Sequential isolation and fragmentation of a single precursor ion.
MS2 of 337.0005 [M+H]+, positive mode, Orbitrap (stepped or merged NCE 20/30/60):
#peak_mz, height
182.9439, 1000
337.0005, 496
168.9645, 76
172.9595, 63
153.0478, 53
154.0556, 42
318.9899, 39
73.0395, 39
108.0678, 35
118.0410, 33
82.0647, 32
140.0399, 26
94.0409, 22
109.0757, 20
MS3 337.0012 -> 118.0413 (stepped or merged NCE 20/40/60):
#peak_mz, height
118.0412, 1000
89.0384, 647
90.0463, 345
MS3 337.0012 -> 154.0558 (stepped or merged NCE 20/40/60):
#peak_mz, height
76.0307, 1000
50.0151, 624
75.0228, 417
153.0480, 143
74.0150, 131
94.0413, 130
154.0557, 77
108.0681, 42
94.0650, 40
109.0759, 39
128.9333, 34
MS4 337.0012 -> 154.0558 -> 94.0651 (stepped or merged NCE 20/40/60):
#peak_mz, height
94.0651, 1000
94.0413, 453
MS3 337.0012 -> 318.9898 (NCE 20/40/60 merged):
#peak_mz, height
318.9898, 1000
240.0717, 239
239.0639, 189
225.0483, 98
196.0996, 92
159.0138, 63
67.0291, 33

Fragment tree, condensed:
C14H14BrN2OS+ -(C6H8BrN2S)-> C8H6O+
C14H14BrN2OS+ -(C7H4BrO)-> C7H10N2S+
C14H14BrN2OS+ -(H2O)-> C14H12BrN2S+
1. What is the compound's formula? C14H13BrN2OS
2. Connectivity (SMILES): Cc1cc(C)nc(SCC(=O)c2ccc(Br)cc2)n1
3. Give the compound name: 1-(4-Bromophenyl)-2-[(4,6-dimethylpyrimidin-2-yl)thio]ethanone
